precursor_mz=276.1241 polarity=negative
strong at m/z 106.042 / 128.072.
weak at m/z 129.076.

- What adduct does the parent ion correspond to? [M-H]-
- Top-ranked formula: C15H19NO4
- Title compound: 1-[2-(4-methoxyphenyl)acetyl]-3-methylpyrrolidine-3-carboxylic acid
- Proposed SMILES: c1(OC)ccc(CC(=O)N2CCC(C)(C(=O)O)C2)cc1
- MS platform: Bruker timsTOF Pro 2
- Collision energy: 40 eV
- CCS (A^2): 179.1
